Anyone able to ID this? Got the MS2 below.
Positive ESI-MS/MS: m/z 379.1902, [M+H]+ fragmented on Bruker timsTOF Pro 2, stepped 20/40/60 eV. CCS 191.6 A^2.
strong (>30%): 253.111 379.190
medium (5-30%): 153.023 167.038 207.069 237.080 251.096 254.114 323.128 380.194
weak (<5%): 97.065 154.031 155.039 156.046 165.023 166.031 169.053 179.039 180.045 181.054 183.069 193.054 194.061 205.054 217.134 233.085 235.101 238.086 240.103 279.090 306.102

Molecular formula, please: C19H27ClN4O2
Enter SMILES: CC(C)(C)c1noc(CNc2cc(Cl)ccc2N2CCC(CO)CC2)n1
